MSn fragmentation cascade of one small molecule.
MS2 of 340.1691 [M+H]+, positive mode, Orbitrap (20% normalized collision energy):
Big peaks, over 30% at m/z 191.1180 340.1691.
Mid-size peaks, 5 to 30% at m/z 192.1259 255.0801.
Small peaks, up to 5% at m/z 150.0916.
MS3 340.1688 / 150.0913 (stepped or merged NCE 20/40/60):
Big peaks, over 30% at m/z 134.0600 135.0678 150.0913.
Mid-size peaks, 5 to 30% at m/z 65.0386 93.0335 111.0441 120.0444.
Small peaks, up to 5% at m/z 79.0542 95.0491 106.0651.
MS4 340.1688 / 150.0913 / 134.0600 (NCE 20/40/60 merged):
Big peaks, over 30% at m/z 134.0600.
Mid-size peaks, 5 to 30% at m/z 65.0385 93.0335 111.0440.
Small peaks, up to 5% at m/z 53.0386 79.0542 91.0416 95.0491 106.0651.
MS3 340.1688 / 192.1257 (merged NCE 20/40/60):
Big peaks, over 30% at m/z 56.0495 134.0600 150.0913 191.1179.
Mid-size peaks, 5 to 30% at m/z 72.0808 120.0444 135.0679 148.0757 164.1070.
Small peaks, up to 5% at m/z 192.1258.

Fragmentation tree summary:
C16H26N3O3S+, minus C7H14N2O2S gives C9H12NO+, minus CH4 gives C8H8NO+
C16H26N3O3S+, minus C5H10NO2S gives C11H16N2O+
{"formula": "C16H25N3O3S", "smiles": "COc1ccccc1N1CCN(S(=O)(=O)N2CCC(C)C2)CC1"}
